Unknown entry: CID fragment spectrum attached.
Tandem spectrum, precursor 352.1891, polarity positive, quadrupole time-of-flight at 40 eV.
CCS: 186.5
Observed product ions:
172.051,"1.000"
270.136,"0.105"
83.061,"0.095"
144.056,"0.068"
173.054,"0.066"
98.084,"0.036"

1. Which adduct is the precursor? [M+H]+
2. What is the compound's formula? C18H21N7O
3. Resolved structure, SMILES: CN1CCN(C(=O)c2ccc(-c3ncn[nH]3)cc2)CC1c1nccn1C
